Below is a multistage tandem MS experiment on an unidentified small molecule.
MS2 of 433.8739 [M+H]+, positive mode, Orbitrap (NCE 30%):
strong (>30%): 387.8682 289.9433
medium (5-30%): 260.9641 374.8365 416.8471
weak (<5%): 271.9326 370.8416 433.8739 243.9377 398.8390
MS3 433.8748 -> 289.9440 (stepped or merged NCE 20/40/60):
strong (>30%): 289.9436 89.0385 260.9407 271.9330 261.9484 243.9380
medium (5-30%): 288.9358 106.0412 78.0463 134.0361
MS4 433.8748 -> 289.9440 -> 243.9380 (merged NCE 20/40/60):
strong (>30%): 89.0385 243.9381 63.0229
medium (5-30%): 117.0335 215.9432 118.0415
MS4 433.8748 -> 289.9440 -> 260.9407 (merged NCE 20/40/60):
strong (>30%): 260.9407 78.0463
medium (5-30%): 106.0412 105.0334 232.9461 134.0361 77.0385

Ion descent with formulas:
C9H10I2NO3+ -(H3IN)-> C9H7IO3+ -(CH2O2)-> C8H5IO+
C9H10I2NO3+ -(H3IN)-> C9H7IO3+ -(CHO)-> C8H6IO2+
{"formula": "C9H9I2NO3", "smiles": "NC(Cc1cc(I)c(O)c(I)c1)C(=O)O", "name": "3,5-Diiodo-L-tyrosine", "reported_from": "Homo sapiens"}
